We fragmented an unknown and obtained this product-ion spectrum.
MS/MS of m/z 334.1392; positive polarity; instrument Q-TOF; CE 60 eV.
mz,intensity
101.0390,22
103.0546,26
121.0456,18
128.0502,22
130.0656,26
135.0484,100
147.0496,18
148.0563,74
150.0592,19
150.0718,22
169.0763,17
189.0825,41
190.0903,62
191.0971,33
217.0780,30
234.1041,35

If [M+H]+ is correct, the neutral compound is 334.1392 - 1.0073 = 333.1319 Da.
Mass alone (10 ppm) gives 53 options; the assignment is C17H20FN3OS, error +2.4 ppm, RDBE 9.
Consistent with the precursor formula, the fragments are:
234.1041 C12H13FN3O+, loss of C5H8S
217.0780 C12H10FN2O+, loss of C5H11NS
191.0971 C11H12FN2+, loss of C6H9NOS
190.0903 C11H11FN2+, loss of C6H10NOS
189.0825 C11H10FN2+, loss of C6H11NOS
169.0763 C11H9N2+, loss of C6H12FNOS
150.0718 C9H9FN+, loss of C8H12N2OS
148.0563 C9H7FN+, loss of C8H14N2OS
135.0484 C8H6FN+, loss of C9H15N2OS
Substructure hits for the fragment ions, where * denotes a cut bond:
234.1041 *NC(=O)c1ccc(-n2nc(C)cc2C)c(F)c1
217.0780 *C(=O)c1ccc(-n2nc(C)cc2C)c(F)c1
191.0971 *c1ccc(-n2nc(C)cc2C)c(F)c1
190.0903 *c1ccc(-n2nc(C)cc2C)c(F)c1
Annotation: Cc1cc(C)n(-c2ccc(C(=O)NC3CCSCC3)cc2F)n1, C17H20FN3OS
